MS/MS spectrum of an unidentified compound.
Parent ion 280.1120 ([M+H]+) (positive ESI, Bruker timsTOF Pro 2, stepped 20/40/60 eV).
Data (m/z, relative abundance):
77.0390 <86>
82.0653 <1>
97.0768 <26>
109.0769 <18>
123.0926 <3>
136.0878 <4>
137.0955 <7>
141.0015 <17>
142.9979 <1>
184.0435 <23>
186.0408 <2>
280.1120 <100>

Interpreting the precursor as [M+H]+ gives M = 280.1120 - 1.0073, i.e. 279.1047 Da.
Elemental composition C13H17N3O2S (+2.1 ppm, RDBE 7), picked from 23 formulas within 10 ppm.
Reading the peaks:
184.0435 C8H10NO2S+, loss of C5H8N2
141.0015 C6H5O2S+, loss of C7H13N3
136.0878 C7H10N3+, loss of C6H8O2S
123.0926 C7H11N2+, loss of C6H7NO2S
109.0769 C6H9N2+, loss of C7H9NO2S
97.0768 C5H9N2+, loss of C8H9NO2S
77.0390 C6H5+, loss of C7H13N3O2S; phenyl
Here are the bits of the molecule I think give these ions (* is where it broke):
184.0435 *CCNS(=O)(=O)c1ccccc1
141.0015 *S(=O)(=O)c1ccccc1
136.0878 *NCCn1nc(C)cc1C
123.0926 *CCn1nc(C)cc1C
Verdict: Cc1cc(C)n(CCNS(=O)(=O)c2ccccc2)n1 (formula C13H17N3O2S).
